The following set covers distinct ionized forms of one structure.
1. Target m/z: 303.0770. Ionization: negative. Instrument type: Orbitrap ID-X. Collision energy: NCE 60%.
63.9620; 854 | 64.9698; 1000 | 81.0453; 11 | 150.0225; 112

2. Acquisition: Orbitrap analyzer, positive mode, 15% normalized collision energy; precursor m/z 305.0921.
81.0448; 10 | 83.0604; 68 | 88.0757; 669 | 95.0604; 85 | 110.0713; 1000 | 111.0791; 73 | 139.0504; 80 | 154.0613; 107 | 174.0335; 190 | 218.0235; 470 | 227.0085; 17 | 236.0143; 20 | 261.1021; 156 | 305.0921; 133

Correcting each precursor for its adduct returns 304.0843 from 303.0770 as [M-H]-; 304.0848 from 305.0921 as [M+H]+.
Question: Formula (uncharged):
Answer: C10H16N4O5S
Question: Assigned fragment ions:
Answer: from the [M+H]+ precursor, 261.1021 C9H17N4O3S+; 218.0235 C6H8N3O4S+; 174.0335 C5H8N3O2S+; 110.0713 C5H8N3+; 88.0757 C4H10NO+
Question: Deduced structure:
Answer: Cn1nccc1C(NS(=O)(=O)N1CCOCC1)C(=O)O
